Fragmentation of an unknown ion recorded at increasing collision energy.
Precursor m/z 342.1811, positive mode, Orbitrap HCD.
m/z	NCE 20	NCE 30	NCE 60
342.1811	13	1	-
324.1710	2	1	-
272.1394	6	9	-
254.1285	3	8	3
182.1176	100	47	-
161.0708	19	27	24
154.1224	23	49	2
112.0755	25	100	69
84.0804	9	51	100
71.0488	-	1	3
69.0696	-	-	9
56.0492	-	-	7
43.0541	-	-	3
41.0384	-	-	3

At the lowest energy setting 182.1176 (C10H16NO2+) is the base peak; at the highest, 84.0804 (C5H10N+) is.
Precursor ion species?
[M+H]+
For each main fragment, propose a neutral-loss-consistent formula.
182.1176 C10H16NO2+; 161.0708 C9H9N2O+; 154.1224 C9H16NO+; 112.0755 C6H10NO+; 84.0804 C5H10N+
MolecularFormula:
C19H23N3O3
Report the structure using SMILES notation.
N(C(=O)C1CCCN(C(=O)CCC)C1)c1cccc2c(=O)[nH]ccc12
